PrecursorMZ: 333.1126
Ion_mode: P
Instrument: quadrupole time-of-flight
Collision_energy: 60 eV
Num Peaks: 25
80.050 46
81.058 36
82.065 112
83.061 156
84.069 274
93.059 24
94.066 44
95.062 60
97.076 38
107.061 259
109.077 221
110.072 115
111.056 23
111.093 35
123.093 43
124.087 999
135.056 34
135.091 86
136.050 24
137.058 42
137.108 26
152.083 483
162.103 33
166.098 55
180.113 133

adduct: [M+H]+
neutral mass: 332.1040
precursor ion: C16H18ClN4O2+
fragments: 152.083 C7H10N3O+, 124.087 C6H10N3+, 107.061 C6H7N2+
formula: C16H17ClN4O2
rdbe: 10
groups: amide; nitrile; benzene ring; pyrazole; aryl chloride
smiles: Cn1nc(C)c(NC(=O)C(C)Oc2ccc(C#N)cc2Cl)c1C
